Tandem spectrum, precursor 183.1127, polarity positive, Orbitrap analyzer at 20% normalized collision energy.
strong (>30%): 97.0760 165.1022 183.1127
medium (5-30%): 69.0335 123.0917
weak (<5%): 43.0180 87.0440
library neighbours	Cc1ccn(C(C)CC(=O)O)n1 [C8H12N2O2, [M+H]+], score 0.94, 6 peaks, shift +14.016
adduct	[M+H]+
neutral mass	182.1055
formula	C9H14N2O2
fragments	165.1022 C9H13N2O+; 123.0917 C7H11N2+; 97.0760 C5H9N2+; 87.0440 C4H7O2+; 69.0335 C4H5O+
rdbe	4
groups	carboxylic acid; pyrazole
smiles	Cc1cc(C)n(C(C)CC(=O)O)n1
